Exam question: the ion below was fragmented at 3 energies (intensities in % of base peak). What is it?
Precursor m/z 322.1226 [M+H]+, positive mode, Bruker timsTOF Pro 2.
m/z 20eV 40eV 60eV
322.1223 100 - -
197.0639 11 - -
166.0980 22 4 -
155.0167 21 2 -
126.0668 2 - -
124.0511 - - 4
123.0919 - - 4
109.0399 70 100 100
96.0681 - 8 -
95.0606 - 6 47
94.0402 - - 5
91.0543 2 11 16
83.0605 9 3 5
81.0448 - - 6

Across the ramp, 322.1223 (C15H20N3O3S+) is the base peak at the low end and 109.0399 (C5H5N2O+) at the high end.
{"formula": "C15H19N3O3S", "smiles": "Cc1ccc(S(=O)(=O)CC(C)NC(=O)c2ccnn2C)cc1"}
